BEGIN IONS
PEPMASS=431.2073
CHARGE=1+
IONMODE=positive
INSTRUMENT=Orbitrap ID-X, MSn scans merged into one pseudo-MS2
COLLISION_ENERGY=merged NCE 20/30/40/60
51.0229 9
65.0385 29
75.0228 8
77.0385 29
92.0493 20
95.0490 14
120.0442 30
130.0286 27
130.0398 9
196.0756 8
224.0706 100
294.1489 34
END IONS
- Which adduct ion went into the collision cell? [M+H]+
- Candidate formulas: C25H34O2S2 (0.0 ppm), C21H31FO8 (-0.6 ppm), C25H26N4O3 (-1.1 ppm), C18H31FN6OS2 (+3.6 ppm); 67 CHNOPSFCl formulas within 5 ppm
- Elemental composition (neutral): C25H26N4O3
- Structure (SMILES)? CCCCCOc1ccc(C2Nc3ccccc3C(=O)N2NC(=O)c2ccncc2)cc1
